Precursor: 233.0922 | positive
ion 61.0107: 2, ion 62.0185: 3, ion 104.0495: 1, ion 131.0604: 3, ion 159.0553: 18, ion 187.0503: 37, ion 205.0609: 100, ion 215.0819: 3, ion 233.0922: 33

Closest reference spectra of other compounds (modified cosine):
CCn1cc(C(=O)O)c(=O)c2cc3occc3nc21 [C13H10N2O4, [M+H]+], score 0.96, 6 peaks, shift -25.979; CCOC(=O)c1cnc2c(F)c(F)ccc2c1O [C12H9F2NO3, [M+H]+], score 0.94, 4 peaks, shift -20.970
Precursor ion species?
[M+H]+
Proposed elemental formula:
C12H12N2O3
Calculated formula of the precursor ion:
C12H13N2O3+
Determine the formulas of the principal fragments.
215.0819 C12H11N2O2+; 205.0609 C10H9N2O3+; 187.0503 C10H7N2O2+; 159.0553 C9H7N2O+; 131.0604 C8H7N2+
What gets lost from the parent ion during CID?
H2O (water) to 215.0819; C2H4 (ethylene) to 205.0609
Biosynthetic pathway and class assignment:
Alkaloids; Nicotinic acid alkaloids
Exam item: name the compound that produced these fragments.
nalidixic acid
What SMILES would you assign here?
CCn1cc(C(=O)O)c(=O)c2ccc(C)nc21
What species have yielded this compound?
Phaseolus vulgaris
Which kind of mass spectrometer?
Orbitrap ID-X
Collision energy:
45% (normalized)
